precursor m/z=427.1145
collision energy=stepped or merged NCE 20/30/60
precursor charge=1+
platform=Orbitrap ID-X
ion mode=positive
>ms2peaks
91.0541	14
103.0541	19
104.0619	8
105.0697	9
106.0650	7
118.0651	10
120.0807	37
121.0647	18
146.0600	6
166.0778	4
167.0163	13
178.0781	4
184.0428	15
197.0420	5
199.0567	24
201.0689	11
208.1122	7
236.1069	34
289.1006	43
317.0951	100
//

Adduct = [M+H]+
Formula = C22H22N2O3S2
Rdbe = 13
Smiles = c1cc(S(N)(=O)=O)ccc1CCNC(=O)C(Sc1ccccc1)c1ccccc1
